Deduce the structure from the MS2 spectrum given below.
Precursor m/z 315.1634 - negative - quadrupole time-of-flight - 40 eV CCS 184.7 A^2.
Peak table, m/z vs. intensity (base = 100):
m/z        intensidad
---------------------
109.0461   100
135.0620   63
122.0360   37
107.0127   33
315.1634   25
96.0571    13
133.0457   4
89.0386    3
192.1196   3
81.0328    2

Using [M-H]-, the arithmetic 315.1634 + 1.0073 gives 316.1707 Da for M.
Taking C17H21FN4O from the 25 candidates at 10 ppm (+2.3 ppm error, RDBE 9).
Here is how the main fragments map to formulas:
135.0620 C9H8F-, loss of C8H12N4O
122.0360 C5H4N3O-, loss of C12H16FN
109.0461 C7H6F-, loss of C10H14N4O
107.0127 C4HN3O-, loss of C13H19FN
96.0571 C4H6N3-, loss of C13H14FNO
Fragments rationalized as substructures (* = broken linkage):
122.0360 *C(=O)Nc1ccnn1C
109.0461 *Cc1cccc(F)c1
107.0127 *C(=O)Nc1ccnn1*
96.0571 *Nc1ccnn1C
Compound: 4-[(3-fluorophenyl)methyl]-N-(1-methyl-1H-pyrazol-5-yl)piperidine-1-carboxamide. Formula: C17H21FN4O. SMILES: Cn1nccc1NC(=O)N1CCC(Cc2cccc(F)c2)CC1.
